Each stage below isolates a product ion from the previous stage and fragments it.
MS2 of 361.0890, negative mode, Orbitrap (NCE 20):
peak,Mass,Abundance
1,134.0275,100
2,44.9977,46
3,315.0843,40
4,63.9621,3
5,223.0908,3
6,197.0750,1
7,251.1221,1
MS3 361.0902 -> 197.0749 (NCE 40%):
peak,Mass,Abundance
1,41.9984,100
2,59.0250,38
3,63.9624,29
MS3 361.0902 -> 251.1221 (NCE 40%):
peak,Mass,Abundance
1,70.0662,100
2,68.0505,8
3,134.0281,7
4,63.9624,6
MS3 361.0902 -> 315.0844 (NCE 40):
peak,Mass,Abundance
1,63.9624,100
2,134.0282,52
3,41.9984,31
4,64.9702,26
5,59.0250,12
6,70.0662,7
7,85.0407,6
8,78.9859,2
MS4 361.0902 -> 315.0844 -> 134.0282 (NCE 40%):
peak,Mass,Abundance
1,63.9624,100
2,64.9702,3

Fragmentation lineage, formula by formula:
C14H21N2O5S2- -(C5H8O4S)-> C9H13N2OS-
C14H21N2O5S2- -(CH2O4S)-> C13H19N2OS-
C14H21N2O5S2- -(CH2O2)-> C13H19N2O3S2- -(C9H11NOS)-> C4H8NO2S-
Q: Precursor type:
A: [M+HCOO]-
Q: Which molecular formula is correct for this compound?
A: C13H20N2O3S2
Q: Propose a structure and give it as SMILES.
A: c1(CC(C)NC(=O)N2CCS(=O)(=O)CC2)ccc(C)s1
